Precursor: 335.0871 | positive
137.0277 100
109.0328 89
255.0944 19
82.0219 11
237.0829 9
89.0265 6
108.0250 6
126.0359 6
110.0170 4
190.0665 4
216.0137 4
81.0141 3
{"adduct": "[M+H]+", "candidate_formulas": "C18H19ClO2S (+1.2 ppm), C12H14F3N4O2P (-2.5 ppm), C8H20ClN4O6P (-3.2 ppm), C16H15FN2O3S (+3.2 ppm), C11H10N8O5 (+7.2 ppm); 99 CHNOPSFCl formulas within 10 ppm", "formula": "C16H15FN2O3S", "groups": "amide, aniline nitrogen, sulfonamide, benzene ring, aryl fluoride", "smiles": "N1(C(=O)c2ccc(F)c(NS(C)(=O)=O)c2)CCc2ccccc21", "instrument": "Bruker timsTOF Pro 2", "collision_energy": "60 eV", "ccs": "175.6"}
